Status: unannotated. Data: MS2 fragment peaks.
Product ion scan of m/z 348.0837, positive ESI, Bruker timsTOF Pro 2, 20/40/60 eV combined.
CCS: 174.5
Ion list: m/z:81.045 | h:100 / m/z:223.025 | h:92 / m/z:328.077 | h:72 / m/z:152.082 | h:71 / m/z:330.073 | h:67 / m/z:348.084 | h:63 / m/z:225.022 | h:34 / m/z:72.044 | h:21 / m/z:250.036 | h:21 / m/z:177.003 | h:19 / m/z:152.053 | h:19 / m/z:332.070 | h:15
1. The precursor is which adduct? [M+H]+
2. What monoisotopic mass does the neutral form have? 347.0761
3. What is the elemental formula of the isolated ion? C13H14ClF3N5O+
4. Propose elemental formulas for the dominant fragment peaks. 328.077 C13H13ClF2N5O+, 250.036 C9H8ClF3N3+, 223.025 C8H7ClF3N2+, 152.082 C7H10N3O+, 81.045 C4H5N2+, 72.044 C3H6NO+
5. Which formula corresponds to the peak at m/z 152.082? C7H10N3O+
6. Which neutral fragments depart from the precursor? FH (hydrogen fluoride) to 328.077
7. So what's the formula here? C13H13ClF3N5O
8. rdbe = 8
9. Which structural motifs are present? amide, aniline nitrogen, pyridine, pyrazole, trifluoromethyl, aryl chloride
10. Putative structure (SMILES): O=C(Cn1cccn1)NCCNc1ncc(C(F)(F)F)cc1Cl
